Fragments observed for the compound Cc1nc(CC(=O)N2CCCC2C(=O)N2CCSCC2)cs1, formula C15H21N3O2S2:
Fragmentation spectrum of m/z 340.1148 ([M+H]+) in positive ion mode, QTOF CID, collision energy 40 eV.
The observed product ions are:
70.0655 <100>
112.0219 <34>
140.0169 <28>
144.0448 <5>
187.0871 <3>
201.1058 <5>
209.0745 <15>
CCS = 174.9
